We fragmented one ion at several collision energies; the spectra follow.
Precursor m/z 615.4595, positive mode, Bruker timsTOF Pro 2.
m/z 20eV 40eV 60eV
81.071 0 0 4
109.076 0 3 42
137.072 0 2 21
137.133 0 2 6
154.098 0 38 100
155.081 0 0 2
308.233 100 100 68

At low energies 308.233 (C17H30N3O2+) dominates the spectrum; 154.098 (C7H12N3O+) does so at high energies.
Q: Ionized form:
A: [2M+H]+
Q: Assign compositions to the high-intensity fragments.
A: 308.233 C17H30N3O2+, 154.098 C7H12N3O+, 137.072 C7H9N2O+, 109.076 C6H9N2+
Q: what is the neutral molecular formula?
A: C17H29N3O2
Q: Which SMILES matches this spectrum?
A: Cc1n[nH]c(C)c1CC(=O)NC1(CO)CC(C)CC(C)(C)C1
